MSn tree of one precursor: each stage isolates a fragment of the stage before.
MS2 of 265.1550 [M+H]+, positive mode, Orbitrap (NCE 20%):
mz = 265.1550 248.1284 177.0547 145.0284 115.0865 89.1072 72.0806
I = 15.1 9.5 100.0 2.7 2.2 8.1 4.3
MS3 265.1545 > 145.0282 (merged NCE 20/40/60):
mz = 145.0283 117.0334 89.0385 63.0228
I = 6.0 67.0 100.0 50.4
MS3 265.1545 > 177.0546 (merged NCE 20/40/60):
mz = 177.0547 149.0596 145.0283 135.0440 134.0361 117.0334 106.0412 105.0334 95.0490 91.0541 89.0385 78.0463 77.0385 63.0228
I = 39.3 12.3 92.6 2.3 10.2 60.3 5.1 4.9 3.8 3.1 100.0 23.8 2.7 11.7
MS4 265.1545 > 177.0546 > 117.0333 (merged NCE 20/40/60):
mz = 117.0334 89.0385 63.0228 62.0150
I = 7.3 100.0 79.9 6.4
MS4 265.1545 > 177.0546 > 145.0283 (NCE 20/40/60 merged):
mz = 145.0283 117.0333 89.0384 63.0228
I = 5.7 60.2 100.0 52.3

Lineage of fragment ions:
C14H21N2O3+ -(C5H16N2O)-> C9H5O2+
C14H21N2O3+ -(C4H12N2)-> C10H9O3+ -(C2H4O2)-> C8H5O+
C14H21N2O3+ -(C4H12N2)-> C10H9O3+ -(CH4O)-> C9H5O2+
Formula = C14H20N2O3
Class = Phenylpropanoids and polyketides > Cinnamic acids and derivatives
Smiles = COc1cc(C=CC(=O)NCCCCN)ccc1O
Name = Feruloylputrescine
